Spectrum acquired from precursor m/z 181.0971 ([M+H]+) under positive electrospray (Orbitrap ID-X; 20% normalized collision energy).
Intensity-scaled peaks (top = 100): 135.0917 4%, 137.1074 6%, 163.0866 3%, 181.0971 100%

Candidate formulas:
C9H12N2O2 (-0.3 ppm), C4H13ClN6 (+4.5 ppm)
Top-ranked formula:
C9H12N2O2
Interpreted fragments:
163.0866 C9H11N2O+, 137.1074 C8H13N2+, 135.0917 C8H11N2+
Structural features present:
carboxylic acid, pyrazole
Molecular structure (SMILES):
CC1CCn2ncc(C(=O)O)c2C1
Putative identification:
5-methyl-4H,5H,6H,7H-pyrazolo[1,5-a]pyridine-3-carboxylic acid
